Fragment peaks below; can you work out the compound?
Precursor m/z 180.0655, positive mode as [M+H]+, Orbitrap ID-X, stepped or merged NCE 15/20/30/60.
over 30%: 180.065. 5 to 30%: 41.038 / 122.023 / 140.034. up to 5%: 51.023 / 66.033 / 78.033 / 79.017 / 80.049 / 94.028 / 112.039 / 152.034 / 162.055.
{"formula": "C9H9NO3", "smiles": "O=C(O)c1ccc(=O)n(C2CC2)c1", "name": "1-cyclopropyl-6-oxo-1,6-dihydropyridine-3-carboxylic acid"}
